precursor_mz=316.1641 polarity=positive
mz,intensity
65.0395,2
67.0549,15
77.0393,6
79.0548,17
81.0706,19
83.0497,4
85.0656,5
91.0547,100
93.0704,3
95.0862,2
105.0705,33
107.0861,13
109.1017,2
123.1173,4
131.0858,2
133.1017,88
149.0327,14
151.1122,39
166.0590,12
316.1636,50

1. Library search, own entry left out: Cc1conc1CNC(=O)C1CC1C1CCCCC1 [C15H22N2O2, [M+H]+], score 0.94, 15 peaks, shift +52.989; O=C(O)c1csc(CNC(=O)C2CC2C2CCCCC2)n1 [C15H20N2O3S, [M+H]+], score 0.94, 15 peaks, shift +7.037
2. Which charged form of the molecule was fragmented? [M+H]+
3. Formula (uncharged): C15H20F3N3O
4. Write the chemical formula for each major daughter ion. 166.0590 C5H7F3N3+, 151.1122 C10H15O+, 149.0327 C5H4F3N2+, 133.1017 C10H13+, 91.0547 C7H7+, 81.0706 C6H9+, 79.0548 C6H7+, 67.0549 C5H7+
5. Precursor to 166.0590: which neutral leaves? C10H14O
6. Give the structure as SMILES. O=C(NCc1ncc(C(F)(F)F)[nH]1)C1CC1C1CCCCC1
7. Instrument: Bruker timsTOF Pro 2
8. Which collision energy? stepped 20/40/60 eV
